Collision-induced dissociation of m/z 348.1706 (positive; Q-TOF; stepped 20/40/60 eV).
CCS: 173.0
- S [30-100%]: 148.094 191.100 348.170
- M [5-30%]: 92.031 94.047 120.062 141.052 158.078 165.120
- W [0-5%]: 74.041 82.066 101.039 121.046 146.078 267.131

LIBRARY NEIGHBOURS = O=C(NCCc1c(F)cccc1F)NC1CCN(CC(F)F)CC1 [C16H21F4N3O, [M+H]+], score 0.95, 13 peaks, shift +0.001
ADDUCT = [M+H]+
NEUTRAL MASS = 347.1621
CANDIDATE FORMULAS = C13H23ClFN7O (-1.0 ppm), C14H21N9S (-2.1 ppm), C16H21F4N3O (+3.6 ppm), C9H24F2N7O3P (-3.8 ppm); 48 CHNOPSFCl formulas within 10 ppm
FORMULA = C16H21F4N3O
FRAGMENTS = 191.100 C8H13F2N2O+, 165.120 C7H15F2N2+, 148.094 C7H12F2N+, 120.062 C5H8F2N+, 94.047 C3H6F2N+
RDBE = 6
NAME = 3-[1-(2,2-difluoroethyl)piperidin-4-yl]-1-[2-(2,4-difluorophenyl)ethyl]urea
SMILES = O=C(NCCc1ccc(F)cc1F)NC1CCN(CC(F)F)CC1
